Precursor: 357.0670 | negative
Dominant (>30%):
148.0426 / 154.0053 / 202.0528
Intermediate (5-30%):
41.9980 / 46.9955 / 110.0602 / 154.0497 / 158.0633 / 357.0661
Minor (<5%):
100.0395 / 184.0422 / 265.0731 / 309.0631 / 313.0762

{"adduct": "[M-H]-", "formula": "C15H19ClN2O4S", "fragments": "202.0528 C8H12NO3S-; 158.0633 C7H12NOS-; 154.0497 C7H8NO3-; 148.0426 C5H10NO2S-; 110.0602 C6H8NO-; 46.9955 CH3S-; 41.9980 CNO-", "smiles": "CSCCC(NC(=O)CCNC(=O)c1ccc(Cl)cc1)C(=O)O", "instrument": "Orbitrap ID-X", "collision_energy": "30% (normalized)"}
